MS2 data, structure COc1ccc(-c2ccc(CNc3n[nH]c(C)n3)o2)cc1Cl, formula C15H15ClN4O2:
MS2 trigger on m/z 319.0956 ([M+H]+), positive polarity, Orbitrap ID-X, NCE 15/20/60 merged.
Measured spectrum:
111.0662 18 C4H7N4+
115.0541 3
143.0489 3 C10H7O+
158.0724 13
178.0179 11 C10H7ClO+
206.0128 25
221.0362 100 C12H10ClO2+
